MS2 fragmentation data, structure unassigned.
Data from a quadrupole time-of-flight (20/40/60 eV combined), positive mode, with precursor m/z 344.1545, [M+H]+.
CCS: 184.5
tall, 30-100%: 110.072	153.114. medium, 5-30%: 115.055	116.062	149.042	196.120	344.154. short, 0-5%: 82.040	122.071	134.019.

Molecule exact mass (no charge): 343.1467
What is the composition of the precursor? C17H22N5OS+
What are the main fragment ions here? 196.120 C8H14N5O+, 153.114 C7H13N4+, 149.042 C9H9S+, 134.019 C8H6S+, 116.062 C9H8+, 115.055 C9H7+, 110.072 C5H8N3+, 82.040 C3H4N3+
Annotate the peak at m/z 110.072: C5H8N3+
Fragment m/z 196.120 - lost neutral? C9H8S
Give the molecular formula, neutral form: C17H21N5OS
RDBE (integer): 10
Which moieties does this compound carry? urea, thioether, benzene ring
Proposed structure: N(C)(Cc1nnc2n1CCC2)C(=O)NC1CCSc2ccccc21
Substance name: 1-(3,4-dihydro-2H-1-benzothiopyran-4-yl)-3-methyl-3-({5H,6H,7H-pyrrolo[2,1-c][1,2,4]triazol-3-yl}methyl)urea
